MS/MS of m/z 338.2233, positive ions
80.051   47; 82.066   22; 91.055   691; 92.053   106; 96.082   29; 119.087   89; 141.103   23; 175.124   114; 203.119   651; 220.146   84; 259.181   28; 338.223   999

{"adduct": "[M+H]+", "candidate_formulas": "C13H29ClFN7 (+1.0 ppm), C18H28FN3O2 (-1.6 ppm), C21H27N3O (+1.8 ppm), C13H31N5O3S (+3.7 ppm), C16H27F4N3 (+5.7 ppm); 17 CHNOPSFCl formulas within 10 ppm", "formula": "C21H27N3O", "diagnostic_ions": "91.055 = benzyl/tropylium", "smiles": "CCC(NC(=O)C1CCN(Cc2ccncc2)CC1)c1ccccc1", "instrument": "Bruker timsTOF Pro 2", "collision_energy": "20/40/60 eV combined", "ccs": "184.4"}
